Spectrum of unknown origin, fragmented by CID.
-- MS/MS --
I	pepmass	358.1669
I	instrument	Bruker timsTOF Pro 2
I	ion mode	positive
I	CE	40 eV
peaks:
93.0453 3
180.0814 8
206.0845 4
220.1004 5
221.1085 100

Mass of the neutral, [M+H]+ basis: 358.1669 - 1.0073 = 357.1596 Da
Q: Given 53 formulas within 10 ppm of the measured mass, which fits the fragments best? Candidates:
C18H20FN5O2 -1.3 ppm, 100%
C21H19N5O +1.9 ppm, 100%
C19H24N3O2P -2.8 ppm, 100%
Parsimony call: C21H19N5O (+1.9 ppm, RDBE 15) beats C18H20FN5O2, which covers the fragments equally but needs more heteroatom kinds.
Fragment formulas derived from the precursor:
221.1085 C15H13N2+, loss of C6H7N3O
220.1004 C15H12N2+, loss of C6H8N3O
206.0845 C14H10N2+, loss of C7H10N3O
93.0453 C5H5N2+, loss of C16H15N3O
Fragment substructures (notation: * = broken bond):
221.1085 *C(c1ccccc1)c1nc2ccccc2n1C
220.1004 *C(c1ccccc1)c1nc2ccccc2n1C
206.0845 *C(c1ccccc1)c1nc2ccccc2n1*
93.0453 *c1ccnc(C)n1
So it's N(C(=O)c1ccnc(C)n1)C(c1ccccc1)c1nc2ccccc2n1C, which fits C21H19N5O.
